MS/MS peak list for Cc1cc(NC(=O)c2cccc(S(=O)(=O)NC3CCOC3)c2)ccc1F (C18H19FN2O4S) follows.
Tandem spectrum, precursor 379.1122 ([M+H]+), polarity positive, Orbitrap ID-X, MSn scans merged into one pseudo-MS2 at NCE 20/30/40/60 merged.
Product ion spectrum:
<peaks>
41.0386/18.0
43.0542/19.0
51.0229/15.4
65.0385/41.0
70.0649/18.5
71.0489/67.3
104.0255/10.7
105.0334/18.1
121.0283/19.9
168.9953/16.8
188.0506/20.4
202.0662/19.9
208.0757/29.6
228.0818/38.4
272.0587/100.0
379.1129/16.5
</peaks>
